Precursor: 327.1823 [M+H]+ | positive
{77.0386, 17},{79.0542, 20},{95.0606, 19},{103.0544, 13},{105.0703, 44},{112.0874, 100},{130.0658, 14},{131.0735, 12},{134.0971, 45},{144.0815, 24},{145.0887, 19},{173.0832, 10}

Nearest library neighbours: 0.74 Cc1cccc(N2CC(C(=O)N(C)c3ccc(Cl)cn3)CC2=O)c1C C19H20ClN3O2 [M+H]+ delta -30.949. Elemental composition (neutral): C18H22N4O2. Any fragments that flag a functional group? 77.0386 = phenyl. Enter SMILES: O=C(Nc1[nH]nc(C)c1C)C1CC(=O)N(c2cccc(C)c2C)C1. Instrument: Bruker timsTOF Pro 2. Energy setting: 60 eV. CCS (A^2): 182.2.
